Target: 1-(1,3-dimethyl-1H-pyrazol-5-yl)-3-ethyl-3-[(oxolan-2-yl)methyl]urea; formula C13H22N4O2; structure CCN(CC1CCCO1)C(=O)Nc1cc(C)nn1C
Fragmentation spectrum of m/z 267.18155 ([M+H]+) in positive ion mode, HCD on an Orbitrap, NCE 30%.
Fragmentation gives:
strong (>30%): 130.12247 [C7H16NO+] 138.06602 [C6H8N3O+]
medium (5-30%): 85.06449 [C5H9O+] 128.10680 [C7H14NO+] 156.10189 [C8H14NO2+]
